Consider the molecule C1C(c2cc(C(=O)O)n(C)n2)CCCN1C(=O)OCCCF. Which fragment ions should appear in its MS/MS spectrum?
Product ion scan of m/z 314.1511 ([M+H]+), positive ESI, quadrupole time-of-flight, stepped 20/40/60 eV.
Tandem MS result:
(314.1518 18) [C14H21FN3O4+]
(236.1035 100) [C11H14N3O3+]
(219.0767 8) [C11H11N2O3+]
(193.0973 8) [C10H13N2O2+]
(192.1141 4)
(191.0817 7) [C10H11N2O2+]
(179.0818 6) [C9H11N2O2+]
(175.0866 6) [C10H11N2O+]
(165.0662 6) [C8H9N2O2+]
(147.0921 4) [C9H11N2+]
(139.0506 54) [C6H7N2O2+]
(95.0610 6)
